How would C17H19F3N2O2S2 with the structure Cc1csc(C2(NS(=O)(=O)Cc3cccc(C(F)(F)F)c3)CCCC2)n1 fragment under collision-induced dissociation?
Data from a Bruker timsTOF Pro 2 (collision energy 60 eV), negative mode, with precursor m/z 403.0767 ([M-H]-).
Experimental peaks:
63.963=0.05 O2S-,70.996=0.07,77.966=0.02 NO2S-,98.007=1.00 C4H4NS-,145.027=0.04 C7H4F3-
Ion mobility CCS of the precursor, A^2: 187.7
